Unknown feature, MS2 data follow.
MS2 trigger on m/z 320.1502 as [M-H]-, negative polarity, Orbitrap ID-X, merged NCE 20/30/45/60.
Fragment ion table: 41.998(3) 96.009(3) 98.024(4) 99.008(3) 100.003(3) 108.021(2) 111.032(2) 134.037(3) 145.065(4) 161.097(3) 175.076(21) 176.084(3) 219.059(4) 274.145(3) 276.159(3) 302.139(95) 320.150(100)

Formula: C17H23NO5
Smiles: COc1ccc(C2(CNC(=O)CCC(=O)O)CCOCC2)cc1
Name: 4-({[4-(4-methoxyphenyl)tetrahydro-2H-pyran-4-yl]methyl}amino)-4-oxobutanoic acid
